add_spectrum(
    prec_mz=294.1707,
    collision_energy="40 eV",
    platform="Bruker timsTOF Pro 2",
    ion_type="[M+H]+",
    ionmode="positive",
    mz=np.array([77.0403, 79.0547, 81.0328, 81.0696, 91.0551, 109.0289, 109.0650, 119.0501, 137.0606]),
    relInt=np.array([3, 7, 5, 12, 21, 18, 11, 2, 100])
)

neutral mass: 293.1627
precursor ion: C16H24NO4+
fragments: 137.0606 C8H9O2+, 109.0650 C7H9O+, 109.0289 C6H5O2+, 91.0551 C7H7+, 81.0696 C6H9+, 81.0328 C5H5O+, 79.0547 C6H7+, 77.0403 C6H5+
formula: C16H23NO4
rdbe: 6
groups: amide; alcohol; furan
smiles: CCCc1occc1C(=O)NC1CC(O)C12CCOCC2
